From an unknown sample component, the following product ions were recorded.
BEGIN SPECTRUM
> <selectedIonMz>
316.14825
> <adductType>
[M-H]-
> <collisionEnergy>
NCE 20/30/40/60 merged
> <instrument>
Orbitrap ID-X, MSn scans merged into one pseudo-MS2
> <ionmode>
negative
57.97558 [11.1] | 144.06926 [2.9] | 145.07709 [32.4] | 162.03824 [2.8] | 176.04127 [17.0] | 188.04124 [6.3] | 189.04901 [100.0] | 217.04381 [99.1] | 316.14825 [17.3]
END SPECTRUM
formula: C17H23N3OS
smiles: Cc1cc2nc(SCC(=O)N3CCCCCC3)[nH]c2cc1C
